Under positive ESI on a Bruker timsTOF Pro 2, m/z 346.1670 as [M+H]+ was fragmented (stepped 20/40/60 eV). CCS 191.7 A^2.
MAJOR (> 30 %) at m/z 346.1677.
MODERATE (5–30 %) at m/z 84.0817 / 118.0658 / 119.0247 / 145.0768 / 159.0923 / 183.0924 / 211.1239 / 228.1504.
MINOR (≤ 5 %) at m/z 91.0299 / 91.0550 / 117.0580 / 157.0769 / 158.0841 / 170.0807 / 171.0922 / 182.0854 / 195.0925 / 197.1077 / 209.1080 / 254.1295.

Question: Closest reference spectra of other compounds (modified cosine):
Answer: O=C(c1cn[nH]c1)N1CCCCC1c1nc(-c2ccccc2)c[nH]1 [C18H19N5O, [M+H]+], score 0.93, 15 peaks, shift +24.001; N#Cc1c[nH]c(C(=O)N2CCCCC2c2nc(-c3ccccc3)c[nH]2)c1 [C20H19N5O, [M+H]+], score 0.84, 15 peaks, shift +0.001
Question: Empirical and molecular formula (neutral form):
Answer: C20H19N5O
Question: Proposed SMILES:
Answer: N#Cc1cc(C(=O)N2CCCCC2c2nc(-c3ccccc3)c[nH]2)c[nH]1
Question: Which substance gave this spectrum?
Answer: 4-[2-(4-phenyl-1H-imidazol-2-yl)piperidine-1-carbonyl]-1H-pyrrole-2-carbonitrile
